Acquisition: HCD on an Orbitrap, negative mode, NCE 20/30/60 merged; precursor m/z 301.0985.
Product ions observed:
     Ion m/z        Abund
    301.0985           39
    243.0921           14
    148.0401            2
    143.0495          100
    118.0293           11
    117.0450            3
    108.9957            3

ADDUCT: [M-H]-
NEUTRAL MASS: 302.1055
PRECURSOR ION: C19H13N2O2-
FRAGMENTS: 143.0495 C10H7O-; 118.0293 C7H4NO-
FORMULA: C19H14N2O2
RDBE: 14
GROUPS: amide; nitrile; benzene ring
SMILES: N#Cc1ccccc1NC(=O)COc1ccc2ccccc2c1
